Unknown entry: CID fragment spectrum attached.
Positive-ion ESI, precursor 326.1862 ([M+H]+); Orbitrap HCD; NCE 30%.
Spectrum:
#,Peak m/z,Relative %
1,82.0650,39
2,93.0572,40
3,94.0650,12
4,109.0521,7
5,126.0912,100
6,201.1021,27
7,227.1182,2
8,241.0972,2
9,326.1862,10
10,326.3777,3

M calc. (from [M+H]+): 326.1862 - 1.0073 = 325.1789 Da
Candidate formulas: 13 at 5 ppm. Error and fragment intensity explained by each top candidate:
C19H23N3O2 -0.3 ppm, 100%
C10H25FN7O2P -0.7 ppm, 100%
C9H21F2N9O2 +0.9 ppm, 99%
Coverage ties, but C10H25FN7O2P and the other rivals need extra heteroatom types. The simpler C19H23N3O2 is right (-0.3 ppm; RDBE 10).
Fragment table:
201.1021 C12H13N2O+, loss of C7H11NO
126.0912 C7H12NO+, loss of C12H12N2O
109.0521 C6H7NO+, loss of C13H17N2O
94.0650 C6H8N+, loss of C13H16N2O2
93.0572 C6H7N+, loss of C13H17N2O2
82.0650 C5H8N+, loss of C14H16N2O2
Spectrum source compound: O=C(CCC1CCNC1)Nc1ccc(OCc2ccncc2)cc1, C19H23N3O2.
